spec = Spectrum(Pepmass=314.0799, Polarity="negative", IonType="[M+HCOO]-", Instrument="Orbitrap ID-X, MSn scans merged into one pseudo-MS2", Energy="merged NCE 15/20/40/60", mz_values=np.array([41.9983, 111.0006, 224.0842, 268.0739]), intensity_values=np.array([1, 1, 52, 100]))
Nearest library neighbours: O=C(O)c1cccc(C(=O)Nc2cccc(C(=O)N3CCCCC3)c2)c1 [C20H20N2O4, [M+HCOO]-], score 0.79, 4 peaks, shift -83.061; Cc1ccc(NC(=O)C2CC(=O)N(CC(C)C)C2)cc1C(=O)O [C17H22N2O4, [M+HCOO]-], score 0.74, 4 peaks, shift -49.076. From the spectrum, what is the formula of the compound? C13H16ClNO3. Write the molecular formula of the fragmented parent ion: C14H17ClNO5-. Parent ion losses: CH2O2 (formic acid from the adduct) to 268.0739. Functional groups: carboxylic acid; amide; benzene ring; aryl chloride. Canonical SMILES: CC(C)(C)C(=O)NCc1ccc(Cl)c(C(=O)O)c1.
